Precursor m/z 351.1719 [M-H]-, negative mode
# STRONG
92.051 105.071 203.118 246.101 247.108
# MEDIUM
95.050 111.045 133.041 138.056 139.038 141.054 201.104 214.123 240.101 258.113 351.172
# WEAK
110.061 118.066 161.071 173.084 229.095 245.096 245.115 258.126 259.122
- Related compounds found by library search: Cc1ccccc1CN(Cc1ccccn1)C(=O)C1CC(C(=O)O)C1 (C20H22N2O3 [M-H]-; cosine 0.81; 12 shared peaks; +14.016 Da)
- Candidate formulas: C13H26ClFN6O2 (+0.6 ppm), C21H24N2O3 (+1.4 ppm), C16H24F4N2O2 (+5.1 ppm); 48 CHNOPSFCl formulas within 10 ppm
- Chemical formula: C21H24N2O3
- SMILES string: Cc1ccccc1CN(Cc1ccccn1)C(=O)C1CCC(C(=O)O)C1
- Instrument: Bruker timsTOF Pro 2
- CE: 40 eV
- CCS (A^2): 190.1
